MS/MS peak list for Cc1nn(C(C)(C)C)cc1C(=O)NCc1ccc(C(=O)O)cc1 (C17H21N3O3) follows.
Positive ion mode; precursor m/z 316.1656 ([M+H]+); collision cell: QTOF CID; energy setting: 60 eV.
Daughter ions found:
strong (>30%): 107.050 [C7H7O+]
medium (5-30%): 77.039 [C6H5+] 109.040 [C5H5N2O+] 135.045 [C8H7O2+]
weak (<5%): 79.055 [C6H7+] 83.061 [C4H7N2+] 89.040 [C7H5+]
